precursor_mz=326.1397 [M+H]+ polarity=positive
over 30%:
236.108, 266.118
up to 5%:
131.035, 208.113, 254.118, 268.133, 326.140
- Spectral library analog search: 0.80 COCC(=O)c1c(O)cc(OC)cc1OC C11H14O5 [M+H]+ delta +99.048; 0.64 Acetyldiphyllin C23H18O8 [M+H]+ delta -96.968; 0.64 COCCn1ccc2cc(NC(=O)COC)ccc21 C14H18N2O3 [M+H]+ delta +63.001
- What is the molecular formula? C19H19NO4
- Main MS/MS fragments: 266.118 C17H16NO2+; 236.108 C16H14NO+; 208.113 C15H14N+
- Substructures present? ester; amide; methoxy; benzene ring
- Compound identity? 2-{2-azatricyclo[9.4.0.0,3,8]pentadeca-1(15),3,5,7,11,13-hexaen-2-yl}-2-oxoethyl 2-methoxyacetate
- Structure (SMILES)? COCC(=O)OCC(=O)N1c2ccccc2CCc2ccccc21
- Instrument: Bruker timsTOF Pro 2
- Collision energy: 20 eV
- CCS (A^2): 173.8
